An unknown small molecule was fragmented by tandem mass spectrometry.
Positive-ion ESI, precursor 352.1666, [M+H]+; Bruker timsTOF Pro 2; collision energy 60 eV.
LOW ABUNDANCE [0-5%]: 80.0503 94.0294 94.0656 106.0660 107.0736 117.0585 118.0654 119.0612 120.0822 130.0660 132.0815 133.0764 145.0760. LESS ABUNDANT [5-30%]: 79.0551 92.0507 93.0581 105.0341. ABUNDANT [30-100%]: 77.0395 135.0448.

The [M+H]+ assignment implies a neutral mass of 352.1666 - 1.0073 = 351.1593 Da.
52 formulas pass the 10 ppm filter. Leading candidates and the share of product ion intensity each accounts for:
C17H22FN3O4 -0.3 ppm, 100%
C13H21N9OS +1.0 ppm, 100%
C20H21N3O3 +2.9 ppm, 100%
C15H22ClN7O +5.4 ppm, 100%
C14H22N7O2P +5.9 ppm, 100%
Parsimony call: C20H21N3O3 (+2.9 ppm, RDBE 12) beats C17H22FN3O4, which covers the fragments equally but needs more heteroatom kinds.
Fragment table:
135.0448 C8H7O2+, loss of C12H15N3O
130.0660 C9H8N+, loss of C11H14N2O3
105.0341 C7H5O+, loss of C13H17N3O2
94.0656 C6H8N+, loss of C14H14N2O3
93.0581 C6H7N+, loss of C14H15N2O3
92.0507 C6H6N+, loss of C14H16N2O3
80.0503 C5H6N+, loss of C15H16N2O3
79.0551 C6H7+, loss of C14H15N3O3
77.0395 C6H5+, loss of C14H17N3O3; phenyl
Name: (4R,5S)-4-{[(1,3-dioxaindan-4-yl)methyl]amino}-1-cyclopropyl-5-(pyridin-3-yl)pyrrolidin-2-one; Formula: C20H21N3O3; SMILES: O=C1CC(NCc2cccc3c2OCO3)C(c2cccnc2)N1C1CC1
Mirror-image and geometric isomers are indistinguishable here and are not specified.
